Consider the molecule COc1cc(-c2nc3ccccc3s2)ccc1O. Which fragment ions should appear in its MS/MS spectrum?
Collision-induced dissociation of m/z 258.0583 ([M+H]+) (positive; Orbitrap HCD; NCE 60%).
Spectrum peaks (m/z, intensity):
154.0654 (189), 186.0376 (999), 187.0454 (348), 198.0377 (87, C12H8NS+), 214.0328 (203, C12H8NOS+), 215.0406 (353, C12H9NOS+), 226.0328 (27, C13H8NOS+), 243.0356 (371, C13H9NO2S+)
